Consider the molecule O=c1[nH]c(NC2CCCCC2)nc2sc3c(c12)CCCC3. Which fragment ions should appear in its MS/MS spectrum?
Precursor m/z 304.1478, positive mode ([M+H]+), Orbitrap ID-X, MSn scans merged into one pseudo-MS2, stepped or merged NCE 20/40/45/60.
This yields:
strong (>30%): 205.0430 222.0695 304.1479
medium (5-30%): 55.0540 91.0541 180.0477
weak (<5%): 83.0852 116.0494 118.0650 125.0418 135.0262 150.0371
